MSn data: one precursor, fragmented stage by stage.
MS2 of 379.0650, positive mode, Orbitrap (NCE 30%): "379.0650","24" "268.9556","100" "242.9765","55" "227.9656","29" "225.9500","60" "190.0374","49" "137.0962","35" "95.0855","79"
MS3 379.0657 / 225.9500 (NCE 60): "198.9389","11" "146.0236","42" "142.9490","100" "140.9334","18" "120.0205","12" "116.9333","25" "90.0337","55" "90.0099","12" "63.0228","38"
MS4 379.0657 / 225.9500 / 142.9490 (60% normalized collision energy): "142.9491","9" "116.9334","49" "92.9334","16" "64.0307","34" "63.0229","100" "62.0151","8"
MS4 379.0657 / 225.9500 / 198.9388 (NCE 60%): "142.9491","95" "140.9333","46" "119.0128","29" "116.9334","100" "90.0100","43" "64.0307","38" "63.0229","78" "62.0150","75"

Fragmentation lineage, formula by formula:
C17H20BrN2O3+, minus C9H15NO gives C8H5BrNO2+, minus C3HNO2 gives C5H4Br+
C17H20BrN2O3+, minus C9H15NO gives C8H5BrNO2+, minus CHN gives C7H4BrO2+
Precursor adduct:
[M+H]+
Give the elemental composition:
C17H19BrN2O3
Identify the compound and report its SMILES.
CC12CCCCC1C2C(=O)NN=Cc1cc2c(cc1Br)OCO2
